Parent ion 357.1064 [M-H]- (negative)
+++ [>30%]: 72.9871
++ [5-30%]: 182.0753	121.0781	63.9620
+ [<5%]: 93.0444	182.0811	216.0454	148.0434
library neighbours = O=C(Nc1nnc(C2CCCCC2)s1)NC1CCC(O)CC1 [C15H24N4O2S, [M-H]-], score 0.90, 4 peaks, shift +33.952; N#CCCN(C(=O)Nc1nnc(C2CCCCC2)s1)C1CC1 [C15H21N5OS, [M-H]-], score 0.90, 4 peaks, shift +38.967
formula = C14H22N4O3S2
fragments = 182.0753 C8H12N3S-; 93.0444 C5H5N2-; 63.9620 O2S-
smiles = O=C(Nc1nnc(C2CCCCC2)s1)NC1CCS(=O)(=O)CC1
instrument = Bruker timsTOF Pro 2
collision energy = 60 eV
ccs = 194.9
